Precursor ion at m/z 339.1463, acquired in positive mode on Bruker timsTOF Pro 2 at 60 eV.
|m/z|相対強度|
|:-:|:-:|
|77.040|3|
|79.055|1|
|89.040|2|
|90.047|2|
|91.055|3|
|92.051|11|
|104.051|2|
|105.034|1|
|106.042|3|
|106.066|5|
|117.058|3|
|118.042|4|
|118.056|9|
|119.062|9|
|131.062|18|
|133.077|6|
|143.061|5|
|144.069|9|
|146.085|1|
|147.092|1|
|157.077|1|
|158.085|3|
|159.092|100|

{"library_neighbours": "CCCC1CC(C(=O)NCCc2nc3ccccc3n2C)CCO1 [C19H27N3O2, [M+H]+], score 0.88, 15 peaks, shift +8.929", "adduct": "[M+H]+", "candidate_formulas": "C11H23F4N2O3P (+2.3 ppm), C18H18N4O3 (+3.4 ppm), C13H24F2N4S2 (-6.0 ppm); 52 CHNOPSFCl formulas within 10 ppm", "formula": "C18H18N4O3", "precursor_ion": "C18H19N4O3+", "diagnostic_ions": "77.040 = phenyl", "smiles": "Cc1cc(C(=O)NCCc2nc3ccccc3n2C)ccc1[N+](=O)[O-]", "name": "3-methyl-N-[2-(1-methyl-1H-1,3-benzodiazol-2-yl)ethyl]-4-nitrobenzamide"}
